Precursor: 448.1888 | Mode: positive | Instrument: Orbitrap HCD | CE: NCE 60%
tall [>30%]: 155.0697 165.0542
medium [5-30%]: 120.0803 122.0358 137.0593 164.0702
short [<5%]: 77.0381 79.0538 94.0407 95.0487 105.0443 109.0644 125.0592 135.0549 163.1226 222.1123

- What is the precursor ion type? [M+H]+
- What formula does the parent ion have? C22H30N3O5S+
- Fragment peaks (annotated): 165.0542 C9H9O3+; 164.0702 C9H10NO2+; 137.0593 C8H9O2+; 125.0592 C7H9O2+; 120.0803 C8H10N+
- Deduce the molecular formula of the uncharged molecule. C22H29N3O5S
- Total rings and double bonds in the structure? 10
- Present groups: amide, methoxy, aniline nitrogen, sulfonamide, benzene ring, piperazine
- Write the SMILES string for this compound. COc1cc(OC)cc(C(=O)NCCCS(=O)(=O)N2CCN(c3ccccc3)CC2)c1
